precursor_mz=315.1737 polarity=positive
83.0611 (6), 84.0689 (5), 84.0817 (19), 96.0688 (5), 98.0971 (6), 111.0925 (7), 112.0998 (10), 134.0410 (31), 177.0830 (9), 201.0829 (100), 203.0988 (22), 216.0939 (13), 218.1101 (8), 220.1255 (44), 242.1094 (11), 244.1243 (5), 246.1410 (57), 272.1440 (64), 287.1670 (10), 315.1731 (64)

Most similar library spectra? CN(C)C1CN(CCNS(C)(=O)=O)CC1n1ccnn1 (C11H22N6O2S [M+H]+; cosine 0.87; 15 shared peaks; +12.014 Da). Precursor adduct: [M+H]+. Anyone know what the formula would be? C16H19FN6. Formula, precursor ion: C16H20FN6+. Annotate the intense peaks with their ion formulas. 272.1440 C15H17FN4+; 246.1410 C14H17FN3+; 220.1255 C12H15FN3+; 201.0829 C12H10FN2+; 134.0410 C8H5FN+. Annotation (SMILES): CN(C)C1CN(Cc2cccc(C#N)c2F)CC1n1ccnn1. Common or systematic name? 3-{[(3R,4S)-3-(dimethylamino)-4-(1H-1,2,3-triazol-1-yl)pyrrolidin-1-yl]methyl}-2-fluorobenzonitrile. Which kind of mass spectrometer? Bruker timsTOF Pro 2. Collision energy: 20 eV. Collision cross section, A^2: 174.8.
